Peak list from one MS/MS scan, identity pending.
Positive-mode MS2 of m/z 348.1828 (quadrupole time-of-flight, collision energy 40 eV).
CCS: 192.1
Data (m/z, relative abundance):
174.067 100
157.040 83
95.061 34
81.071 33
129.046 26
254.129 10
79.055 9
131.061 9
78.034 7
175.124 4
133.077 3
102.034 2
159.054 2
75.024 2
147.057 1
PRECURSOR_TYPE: [M+H]+. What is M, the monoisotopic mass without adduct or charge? 347.1746. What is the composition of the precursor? C20H22N5O+. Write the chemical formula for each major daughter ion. 254.129 C15H16N3O+; 174.067 C9H8N3O+; 157.040 C9H5N2O+; 131.061 C8H7N2+; 129.046 C8H5N2+; 95.061 C5H7N2+; 81.071 C6H9+; 79.055 C6H7+. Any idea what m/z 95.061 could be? C5H7N2+. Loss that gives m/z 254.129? C5H6N2. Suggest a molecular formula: C20H21N5O. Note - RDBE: 13. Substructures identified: amide, pyridine. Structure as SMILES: O=C(NC1CCC(Nc2ccccn2)CC1)c1cnc2cnccc2c1.
